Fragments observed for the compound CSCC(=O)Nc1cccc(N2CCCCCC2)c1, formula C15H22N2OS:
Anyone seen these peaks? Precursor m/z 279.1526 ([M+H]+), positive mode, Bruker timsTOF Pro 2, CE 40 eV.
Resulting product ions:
strong (> 30 %): 121.0765 [C7H9N2+], 109.0764, 191.1549 [C12H19N2+]
medium (5–30 %): 175.0872 [C10H11N2O+], 161.0714 [C9H9N2O+], 133.0766 [C8H9N2+], 279.1523 [C15H23N2OS+], 108.0687 [C6H8N2+], 135.0918 [C8H11N2+], 209.0748 [C10H13N2OS+], 203.1554 [C13H19N2+], 147.0922 [C9H11N2+]
